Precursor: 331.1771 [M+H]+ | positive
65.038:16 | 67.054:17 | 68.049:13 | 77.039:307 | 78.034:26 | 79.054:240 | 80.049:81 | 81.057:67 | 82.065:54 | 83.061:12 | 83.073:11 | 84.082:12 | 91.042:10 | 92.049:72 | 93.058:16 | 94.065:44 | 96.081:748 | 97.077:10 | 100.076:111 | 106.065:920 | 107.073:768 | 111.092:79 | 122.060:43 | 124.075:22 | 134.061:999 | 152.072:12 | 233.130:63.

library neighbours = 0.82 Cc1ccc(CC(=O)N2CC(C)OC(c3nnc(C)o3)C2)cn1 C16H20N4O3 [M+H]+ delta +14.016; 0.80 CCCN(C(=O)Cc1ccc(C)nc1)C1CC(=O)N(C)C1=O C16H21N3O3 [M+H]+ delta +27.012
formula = C17H22N4O3
smiles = Cc1ccc(CC(=O)N2CCCC(O)(Cc3nc(C)no3)C2)cn1
instrument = Bruker timsTOF Pro 2
collision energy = 60 eV
ccs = 174.9
